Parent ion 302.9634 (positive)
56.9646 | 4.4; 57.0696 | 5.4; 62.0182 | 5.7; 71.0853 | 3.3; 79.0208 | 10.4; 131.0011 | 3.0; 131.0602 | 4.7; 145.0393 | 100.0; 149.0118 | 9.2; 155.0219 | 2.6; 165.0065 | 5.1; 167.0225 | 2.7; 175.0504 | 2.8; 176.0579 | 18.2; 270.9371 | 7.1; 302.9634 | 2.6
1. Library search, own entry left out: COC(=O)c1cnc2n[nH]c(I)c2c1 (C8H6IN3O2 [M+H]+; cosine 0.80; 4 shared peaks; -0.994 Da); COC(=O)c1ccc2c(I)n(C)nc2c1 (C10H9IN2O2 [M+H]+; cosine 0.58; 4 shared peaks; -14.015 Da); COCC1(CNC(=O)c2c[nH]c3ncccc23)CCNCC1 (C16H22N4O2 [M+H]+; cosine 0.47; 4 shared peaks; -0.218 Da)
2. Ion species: [M+H]+
3. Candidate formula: C9H7IN2O2
4. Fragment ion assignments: 270.9371 C8H4IN2O+; 176.0579 C9H8N2O2+; 145.0393 C8H5N2O+; 131.0602 C8H7N2+
5. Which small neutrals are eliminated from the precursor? CH4O (methanol) to 270.9371; I (an iodine radical) to 176.0579
6. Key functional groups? ester, methoxy, benzene ring, pyrazole
7. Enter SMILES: COC(=O)c1cccc2n[nH]c(I)c12
8. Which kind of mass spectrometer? Orbitrap ID-X
9. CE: NCE 45
